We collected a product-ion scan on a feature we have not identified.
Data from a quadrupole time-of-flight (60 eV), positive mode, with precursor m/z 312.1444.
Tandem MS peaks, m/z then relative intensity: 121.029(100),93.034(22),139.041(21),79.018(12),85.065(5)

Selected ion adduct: [M+H]+
Mass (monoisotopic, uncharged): 311.1369
Calculated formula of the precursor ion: C15H22NO6+
Annotate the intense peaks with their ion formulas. 121.029 C7H5O2+, 93.034 C6H5O+, 79.018 C5H3O+
Which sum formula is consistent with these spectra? C15H21NO6
Molecular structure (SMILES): Cc1oc(CNC(=O)C(C)OCC2CCCO2)cc1C(=O)O
